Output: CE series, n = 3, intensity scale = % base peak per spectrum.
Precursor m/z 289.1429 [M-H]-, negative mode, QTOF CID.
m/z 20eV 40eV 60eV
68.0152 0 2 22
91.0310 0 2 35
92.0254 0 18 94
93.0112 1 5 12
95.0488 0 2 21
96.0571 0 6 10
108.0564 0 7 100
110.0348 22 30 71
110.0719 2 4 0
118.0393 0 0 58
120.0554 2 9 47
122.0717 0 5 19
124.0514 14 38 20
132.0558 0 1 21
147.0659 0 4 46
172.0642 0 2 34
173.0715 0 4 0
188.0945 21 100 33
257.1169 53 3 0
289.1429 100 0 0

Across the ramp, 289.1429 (C13H17N6O2-) is the base peak at the low end and 108.0564 (C5H6N3-) at the high end.
Formula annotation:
C13H18N6O2
Suggested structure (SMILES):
COc1ccnc(N2CC(OC)CC2c2nc(C)n[nH]2)n1
